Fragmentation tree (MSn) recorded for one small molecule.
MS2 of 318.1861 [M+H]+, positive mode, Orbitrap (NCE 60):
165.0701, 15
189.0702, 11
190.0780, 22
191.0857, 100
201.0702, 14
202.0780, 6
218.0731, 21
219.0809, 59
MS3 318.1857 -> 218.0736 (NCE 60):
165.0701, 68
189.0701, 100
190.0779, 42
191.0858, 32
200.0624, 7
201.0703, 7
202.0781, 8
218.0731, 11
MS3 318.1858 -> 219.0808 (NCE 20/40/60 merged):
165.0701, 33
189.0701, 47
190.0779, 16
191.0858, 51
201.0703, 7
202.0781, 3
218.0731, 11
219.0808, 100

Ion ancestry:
C22H24NO+ -(C6H14N)-> C16H10O+
C22H24NO+ -(C6H13N)-> C16H11O+
1. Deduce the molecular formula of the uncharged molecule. C22H23NO
2. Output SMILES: O=C1C(=Cc2ccccc2)C(NC2CCCCC2)c2ccccc21
3. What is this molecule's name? (E/Z)-BCI
